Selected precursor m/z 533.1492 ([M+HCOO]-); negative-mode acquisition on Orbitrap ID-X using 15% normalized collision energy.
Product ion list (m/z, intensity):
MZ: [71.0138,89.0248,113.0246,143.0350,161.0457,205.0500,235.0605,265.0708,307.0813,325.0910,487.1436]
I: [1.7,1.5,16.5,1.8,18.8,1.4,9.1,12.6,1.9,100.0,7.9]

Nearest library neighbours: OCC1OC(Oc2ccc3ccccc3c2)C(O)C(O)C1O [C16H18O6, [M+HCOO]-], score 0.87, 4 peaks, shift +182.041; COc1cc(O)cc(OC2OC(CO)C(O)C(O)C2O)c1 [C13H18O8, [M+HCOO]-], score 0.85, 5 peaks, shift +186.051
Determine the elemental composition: C21H28O13
Precursor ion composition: C22H29O15-
What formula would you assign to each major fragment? 325.0910 C15H17O8-, 265.0708 C13H13O6-, 235.0605 C12H11O5-, 161.0457 C6H9O5-, 113.0246 C5H5O3-
Inferred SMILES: O=C(C=Cc1ccc(O)cc1)OCC1OC(O)C(OC2OC(CO)C(O)C(O)C2O)C(O)C1O
